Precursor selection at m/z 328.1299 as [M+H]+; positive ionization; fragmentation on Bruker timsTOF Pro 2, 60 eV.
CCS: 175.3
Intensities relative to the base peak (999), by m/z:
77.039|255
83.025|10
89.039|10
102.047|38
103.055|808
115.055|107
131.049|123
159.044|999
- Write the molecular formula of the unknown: C17H17N3O4
- Groups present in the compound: amide; alcohol; benzene ring; pyrrolidine; furan
- Suggested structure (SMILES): C(=O)(c1oc2ccccc2c1C)N1CC(O)CC1c1nc(C)no1
